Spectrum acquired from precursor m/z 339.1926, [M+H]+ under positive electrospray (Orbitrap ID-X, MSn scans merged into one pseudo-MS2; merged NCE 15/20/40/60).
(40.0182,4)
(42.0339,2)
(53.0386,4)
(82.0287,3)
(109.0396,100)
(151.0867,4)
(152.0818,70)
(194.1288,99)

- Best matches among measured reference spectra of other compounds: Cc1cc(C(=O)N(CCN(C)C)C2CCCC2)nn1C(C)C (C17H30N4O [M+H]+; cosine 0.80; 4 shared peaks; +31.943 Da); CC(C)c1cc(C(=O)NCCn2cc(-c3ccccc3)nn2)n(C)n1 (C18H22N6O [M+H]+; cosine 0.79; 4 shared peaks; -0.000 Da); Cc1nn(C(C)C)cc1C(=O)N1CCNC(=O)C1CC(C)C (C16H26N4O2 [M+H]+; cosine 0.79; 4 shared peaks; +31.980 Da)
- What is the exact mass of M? 338.1855
- Formula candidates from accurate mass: C10H23F5N6O (-0.1 ppm), C18H22N6O (-0.5 ppm), C17H32ClFOS (+2.0 ppm), C23H24F2 (+2.1 ppm), C17H26F4O2 (-4.6 ppm); 19 CHNOPSFCl formulas within 5 ppm
- Molecular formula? C18H22N6O
- Annotate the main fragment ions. 194.1288 C10H16N3O+; 152.0818 C7H10N3O+; 109.0396 C5H5N2O+
- Assigned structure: Cc1c(C(=O)NCCn2cc(-c3ccccc3)nn2)cnn1C(C)C
